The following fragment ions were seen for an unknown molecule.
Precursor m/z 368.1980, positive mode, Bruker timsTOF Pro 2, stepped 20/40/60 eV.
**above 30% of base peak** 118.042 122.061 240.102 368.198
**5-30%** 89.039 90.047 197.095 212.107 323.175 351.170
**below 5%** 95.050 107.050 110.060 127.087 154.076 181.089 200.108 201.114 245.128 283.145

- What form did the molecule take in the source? [M+H]+
- Mass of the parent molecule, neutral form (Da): 367.1896
- What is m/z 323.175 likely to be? C20H23N2O2+
- Composition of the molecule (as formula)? C21H25N3O3
- Give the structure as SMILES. COc1ccc(NC(=O)c2ccc(CN3CCCC(C(N)=O)C3)cc2)cc1
